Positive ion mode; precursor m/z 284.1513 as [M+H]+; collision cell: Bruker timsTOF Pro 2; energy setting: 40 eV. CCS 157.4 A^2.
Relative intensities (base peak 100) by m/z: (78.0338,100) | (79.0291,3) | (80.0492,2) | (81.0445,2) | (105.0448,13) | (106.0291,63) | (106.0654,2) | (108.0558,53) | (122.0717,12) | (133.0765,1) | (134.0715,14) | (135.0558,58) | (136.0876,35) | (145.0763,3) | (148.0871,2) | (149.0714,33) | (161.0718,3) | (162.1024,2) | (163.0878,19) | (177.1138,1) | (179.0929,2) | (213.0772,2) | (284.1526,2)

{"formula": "C15H17N5O", "groups": "amide, aniline nitrogen, pyridine, pyrimidine", "smiles": "O=C(c1ccccn1)N1CCCN(c2ncccn2)CC1"}
